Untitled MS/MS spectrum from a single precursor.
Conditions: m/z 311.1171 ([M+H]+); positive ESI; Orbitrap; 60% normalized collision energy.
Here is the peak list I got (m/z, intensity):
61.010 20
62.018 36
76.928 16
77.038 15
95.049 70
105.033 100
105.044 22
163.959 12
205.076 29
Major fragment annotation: 205.076 C14H9N2+, 105.033 C7H5O+, 77.038 C6H5+. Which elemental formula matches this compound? C21H14N2O. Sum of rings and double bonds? 16. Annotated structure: Cc1c(C#N)c2c3ccccc3ccn2c1C(=O)c1ccccc1.
